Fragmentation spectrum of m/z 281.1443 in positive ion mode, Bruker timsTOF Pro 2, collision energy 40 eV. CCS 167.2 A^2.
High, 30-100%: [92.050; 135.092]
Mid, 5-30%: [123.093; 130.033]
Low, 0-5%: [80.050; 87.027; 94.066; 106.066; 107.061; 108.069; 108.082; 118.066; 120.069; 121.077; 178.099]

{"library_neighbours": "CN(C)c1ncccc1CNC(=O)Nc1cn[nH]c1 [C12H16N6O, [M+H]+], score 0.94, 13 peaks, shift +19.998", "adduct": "[M+H]+", "neutral_mass": "280.1358", "formula": "C13H20N4OS", "precursor_ion": "C13H21N4OS+", "fragments": "135.092 C8H11N2+; 123.093 C7H11N2+; 92.050 C6H6N+", "smiles": "CN(C)c1ncccc1CNC(=O)N1CCSCC1"}
